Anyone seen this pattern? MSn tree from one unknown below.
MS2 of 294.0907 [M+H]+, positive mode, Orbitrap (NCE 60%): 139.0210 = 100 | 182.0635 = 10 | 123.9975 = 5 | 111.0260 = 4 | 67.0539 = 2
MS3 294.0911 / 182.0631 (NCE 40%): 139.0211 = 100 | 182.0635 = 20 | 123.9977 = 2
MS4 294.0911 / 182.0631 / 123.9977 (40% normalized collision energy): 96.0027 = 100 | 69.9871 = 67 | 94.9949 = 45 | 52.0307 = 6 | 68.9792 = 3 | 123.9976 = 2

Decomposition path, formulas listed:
C13H16N3O3S+, minus C4H4N2O2 gives C9H12NOS+, minus C3H8N gives C6H4OS+
1. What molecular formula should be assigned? C13H15N3O3S
2. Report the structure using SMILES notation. CCc1ccc(C(=O)NCCn2cnc(C(=O)O)c2)s1
